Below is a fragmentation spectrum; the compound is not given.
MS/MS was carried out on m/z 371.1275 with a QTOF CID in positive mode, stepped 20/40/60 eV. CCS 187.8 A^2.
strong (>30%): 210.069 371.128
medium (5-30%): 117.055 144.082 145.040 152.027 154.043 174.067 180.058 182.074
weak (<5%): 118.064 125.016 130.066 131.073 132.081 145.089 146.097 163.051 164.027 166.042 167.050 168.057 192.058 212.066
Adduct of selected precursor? [M+H]+. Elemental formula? C19H19ClN4O2. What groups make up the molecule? amide; aniline nitrogen; benzene ring; pyridine; morpholine; imidazole; aryl chloride. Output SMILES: O=C(NCc1cc(Cl)ccc1N1CCOCC1)c1cn2ccccc2n1.
